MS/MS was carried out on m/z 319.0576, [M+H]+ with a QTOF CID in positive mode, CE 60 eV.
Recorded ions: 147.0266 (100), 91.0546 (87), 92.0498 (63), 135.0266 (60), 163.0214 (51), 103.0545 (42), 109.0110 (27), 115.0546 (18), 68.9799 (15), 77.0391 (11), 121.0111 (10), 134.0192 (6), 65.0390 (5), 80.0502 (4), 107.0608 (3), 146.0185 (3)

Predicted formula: C15H14N2O2S2. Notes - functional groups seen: sulfonamide; benzene ring; pyridine; thiophene. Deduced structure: Cc1sc2ccccc2c1S(=O)(=O)NCc1ccccn1.
